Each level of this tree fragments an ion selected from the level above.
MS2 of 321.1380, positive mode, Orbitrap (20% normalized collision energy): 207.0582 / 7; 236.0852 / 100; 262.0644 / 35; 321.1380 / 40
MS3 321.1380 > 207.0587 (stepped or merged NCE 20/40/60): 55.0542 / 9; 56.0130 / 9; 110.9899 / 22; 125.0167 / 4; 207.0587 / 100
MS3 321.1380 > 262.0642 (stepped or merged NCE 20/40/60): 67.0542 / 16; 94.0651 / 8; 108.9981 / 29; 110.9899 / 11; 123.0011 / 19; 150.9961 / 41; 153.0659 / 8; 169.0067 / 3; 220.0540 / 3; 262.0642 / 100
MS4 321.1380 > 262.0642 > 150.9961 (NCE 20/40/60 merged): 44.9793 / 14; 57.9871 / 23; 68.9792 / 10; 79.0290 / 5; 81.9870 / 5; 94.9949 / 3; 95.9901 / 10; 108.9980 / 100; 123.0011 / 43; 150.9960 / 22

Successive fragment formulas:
C15H21N4O2S+ -(C5H10N2O)-> C10H11N2OS+
C15H21N4O2S+ -(C3H9N)-> C12H12N3O2S+ -(C6H9NO)-> C6H3N2OS+
adduct: [M+H]+
formula: C15H20N4O2S
smiles: CC(C)NC(=O)N1CCCC(c2nnc(-c3cccs3)o2)C1
